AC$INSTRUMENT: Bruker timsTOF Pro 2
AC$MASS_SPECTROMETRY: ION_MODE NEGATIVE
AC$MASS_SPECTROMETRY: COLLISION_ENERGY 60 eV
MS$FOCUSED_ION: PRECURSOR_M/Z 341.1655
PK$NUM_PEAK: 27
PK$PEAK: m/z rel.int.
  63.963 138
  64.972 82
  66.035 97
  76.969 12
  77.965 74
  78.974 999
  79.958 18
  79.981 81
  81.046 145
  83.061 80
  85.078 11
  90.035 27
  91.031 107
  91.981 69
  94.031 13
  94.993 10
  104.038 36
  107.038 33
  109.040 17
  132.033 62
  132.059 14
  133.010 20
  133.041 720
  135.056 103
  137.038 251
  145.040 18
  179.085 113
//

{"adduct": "[M-H]-", "candidate_formulas": "C15H26N4O3S (+0.6 ppm), C14H30O7S (+4.5 ppm), C11H25F2N6O2P (-4.9 ppm); 45 CHNOPSFCl formulas within 10 ppm", "formula": "C15H26N4O3S", "smiles": "CCCN(CCC)S(=O)(=O)N1CCN(C(=O)c2ccc[nH]2)CC1"}
